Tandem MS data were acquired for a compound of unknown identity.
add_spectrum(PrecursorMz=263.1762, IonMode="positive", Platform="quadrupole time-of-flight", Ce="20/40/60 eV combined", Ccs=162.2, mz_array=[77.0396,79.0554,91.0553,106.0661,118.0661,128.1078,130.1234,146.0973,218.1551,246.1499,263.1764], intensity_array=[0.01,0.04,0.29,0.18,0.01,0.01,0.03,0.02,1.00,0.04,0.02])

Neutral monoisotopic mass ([M+H]+): 263.1762 - 1.0073 = 262.1689 Da
There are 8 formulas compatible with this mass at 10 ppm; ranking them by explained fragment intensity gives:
C15H22N2O2 +3.0 ppm, 79%
C8H19FN8O +8.9 ppm, 4%
C12H23FN2O3 -1.3 ppm, 3%
C10H23ClN6 +6.3 ppm, 3%
C12H26N2O2S -9.8 ppm, 3%
C8H19FN8O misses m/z 218.1551; C15H22N2O2 gets it as C14H20NO+.
Formula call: C15H22N2O2 | +3.0 ppm | RDBE 6
Proposed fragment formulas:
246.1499 C15H20NO2+, loss of ammonia (H3N)
218.1551 C14H20NO+, loss of formamide (or NH3 + CO) (CH3NO)
106.0661 C7H8N+, loss of C8H15NO2
91.0553 C7H7+, loss of C8H16N2O2; benzyl/tropylium
79.0554 C6H7+, loss of C9H16N2O2
Our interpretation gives 2-amino-1-(2-ethyl-6-methylmorpholin-4-yl)-2-phenylethan-1-one (C15H22N2O2): c1ccccc1C(N)C(=O)N1CC(C)OC(CC)C1
